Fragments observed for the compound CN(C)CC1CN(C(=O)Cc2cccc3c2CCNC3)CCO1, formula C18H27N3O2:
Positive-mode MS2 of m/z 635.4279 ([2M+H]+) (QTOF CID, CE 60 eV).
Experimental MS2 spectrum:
318.218:999 301.191:219 145.134:213 174.094:73 146.098:57 84.079:43
CCS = 270.1
